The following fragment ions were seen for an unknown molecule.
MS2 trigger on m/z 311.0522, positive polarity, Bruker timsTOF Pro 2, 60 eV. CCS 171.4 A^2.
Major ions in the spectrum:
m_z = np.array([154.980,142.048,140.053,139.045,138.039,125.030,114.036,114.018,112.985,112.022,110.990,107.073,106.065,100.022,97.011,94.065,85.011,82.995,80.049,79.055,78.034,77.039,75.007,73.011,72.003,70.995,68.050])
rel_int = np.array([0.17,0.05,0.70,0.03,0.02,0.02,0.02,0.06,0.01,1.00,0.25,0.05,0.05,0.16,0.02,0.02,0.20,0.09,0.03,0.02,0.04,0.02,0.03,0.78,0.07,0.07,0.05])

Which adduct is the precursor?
[M+H]+
Molecular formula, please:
C13H14N2O3S2
In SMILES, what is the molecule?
C(=O)(O)c1ccc(C(=O)NC(CC)c2ncc(C)s2)s1
